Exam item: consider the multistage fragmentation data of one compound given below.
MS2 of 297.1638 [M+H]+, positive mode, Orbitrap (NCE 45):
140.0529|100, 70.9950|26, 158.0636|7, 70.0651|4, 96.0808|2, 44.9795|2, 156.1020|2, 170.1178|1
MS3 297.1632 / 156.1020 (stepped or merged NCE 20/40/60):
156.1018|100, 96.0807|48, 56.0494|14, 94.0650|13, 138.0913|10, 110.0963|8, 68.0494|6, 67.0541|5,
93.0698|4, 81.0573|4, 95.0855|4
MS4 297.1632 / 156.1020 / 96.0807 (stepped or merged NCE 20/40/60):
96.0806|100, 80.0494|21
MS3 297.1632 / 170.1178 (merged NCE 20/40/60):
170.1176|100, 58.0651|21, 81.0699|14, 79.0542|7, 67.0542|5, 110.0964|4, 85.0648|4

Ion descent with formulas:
C15H25N2O2S+, minus C7H11NS gives C8H14NO2+, minus C2H4O2 gives C6H10N+
C15H25N2O2S+, minus C6H9NS gives C9H16NO2+
{"formula": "C15H24N2O2S", "smiles": "CC(C)c1nc(CN2CCCC(CCC(=O)O)C2)cs1"}
